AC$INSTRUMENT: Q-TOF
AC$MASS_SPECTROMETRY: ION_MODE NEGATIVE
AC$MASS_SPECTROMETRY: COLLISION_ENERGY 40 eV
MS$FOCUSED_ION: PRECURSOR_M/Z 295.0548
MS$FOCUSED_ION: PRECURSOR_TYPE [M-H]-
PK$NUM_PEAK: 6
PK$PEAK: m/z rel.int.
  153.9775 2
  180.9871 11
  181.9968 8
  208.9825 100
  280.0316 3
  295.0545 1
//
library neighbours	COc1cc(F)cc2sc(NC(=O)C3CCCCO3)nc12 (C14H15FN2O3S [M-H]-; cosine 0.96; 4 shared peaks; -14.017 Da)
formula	C13H13FN2O3S
fragments	280.0316 C12H9FN2O3S-, 208.9825 C8H2FN2O2S-, 181.9968 C7H3FN2OS-
groups	amide; methoxy; benzene ring; thiazole; aryl fluoride
smiles	COc1cc(F)cc2sc(NC(=O)C3CCCO3)nc12
